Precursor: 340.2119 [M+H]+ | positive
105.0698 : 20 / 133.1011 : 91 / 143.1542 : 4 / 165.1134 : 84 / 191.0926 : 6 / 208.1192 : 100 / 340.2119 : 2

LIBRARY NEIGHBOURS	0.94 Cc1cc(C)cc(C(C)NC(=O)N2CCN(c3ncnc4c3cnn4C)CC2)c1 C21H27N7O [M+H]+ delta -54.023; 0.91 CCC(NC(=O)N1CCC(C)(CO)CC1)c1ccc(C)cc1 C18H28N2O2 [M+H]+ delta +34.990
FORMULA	C19H25N5O
FRAGMENTS	208.1192 C9H14N5O+; 165.1134 C8H13N4+; 133.1011 C10H13+
SMILES	c1(C)ccc(C(CC)NC(=O)N2CCN(c3cccnn3)CC2)cc1
INSTRUMENT	Orbitrap ID-X
COLLISION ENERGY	NCE 20%
